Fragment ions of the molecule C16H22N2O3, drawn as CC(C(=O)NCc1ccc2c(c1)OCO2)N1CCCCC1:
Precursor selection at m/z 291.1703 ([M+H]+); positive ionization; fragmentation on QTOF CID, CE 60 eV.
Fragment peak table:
m/z: 69.0702 77.0386 79.0540 84.0810 105.0341 112.1124 135.0445
int: 0.04 0.20 0.05 0.06 0.08 1.00 0.31
label: [C5H9+] [C6H5+] [C6H7+] [C5H10N+] [C7H5O+] [C7H14N+] [C8H7O2+]
Collision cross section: 173.3
